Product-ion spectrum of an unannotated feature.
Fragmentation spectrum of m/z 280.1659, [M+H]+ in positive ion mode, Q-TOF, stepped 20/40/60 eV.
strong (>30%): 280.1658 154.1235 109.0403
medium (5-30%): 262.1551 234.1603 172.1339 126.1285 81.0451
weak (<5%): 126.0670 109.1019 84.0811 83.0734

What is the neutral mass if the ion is [M+H]+? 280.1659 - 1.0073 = 279.1586 Da.
Formula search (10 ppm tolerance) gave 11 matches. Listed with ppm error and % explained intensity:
C14H21N3O3 +1.2 ppm, 100%
C11H22FN3O4 -2.9 ppm, 43%
C12H26NO4P -4.7 ppm, 44%
C8H22N7O2P +4.9 ppm, 51%
Best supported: C14H21N3O3, mass error +1.2 ppm, RDBE 6.
Annotated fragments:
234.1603 C13H20N3O+, loss of formic acid (or H2O + CO) (CH2O2)
172.1339 C9H18NO2+, loss of C5H4N2O
154.1235 C9H16NO+, loss of C5H6N2O2
109.0403 C5H5N2O+, loss of C9H17NO2
81.0451 C4H5N2+, loss of C10H17NO3
Give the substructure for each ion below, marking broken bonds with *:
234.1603 *C(C)(C)C1CCCN(C(=O)c2c[nH]c(C)n2)C1
172.1339 *N1CCCC(C(C)(C)C(=O)O)C1
109.0403 *C(=O)c1c[nH]c(C)n1
81.0451 *c1c[nH]c(C)n1
What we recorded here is 2-methyl-2-[1-(2-methyl-1H-imidazole-4-carbonyl)piperidin-3-yl]propanoic acid, with formula C14H21N3O3 and SMILES CC(C)(C(=O)O)C1CCCN(C(=O)c2c[nH]c(C)n2)C1.
